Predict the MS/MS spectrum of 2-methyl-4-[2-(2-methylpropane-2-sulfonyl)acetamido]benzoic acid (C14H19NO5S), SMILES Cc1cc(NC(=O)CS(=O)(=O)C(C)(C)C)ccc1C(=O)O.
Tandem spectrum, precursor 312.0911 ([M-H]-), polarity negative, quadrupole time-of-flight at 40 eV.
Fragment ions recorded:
DOMINANT at m/z 103.957 [C2O3S-] / 106.066 [C7H8N-] / 132.046 [C8H6NO-] / 161.028 [C6H9O3S-].
INTERMEDIATE at m/z 78.986 [CH3O2S-] / 135.049 [C5H11O2S-] / 150.057 [C8H8NO2-] / 176.036 [C9H6NO3-].
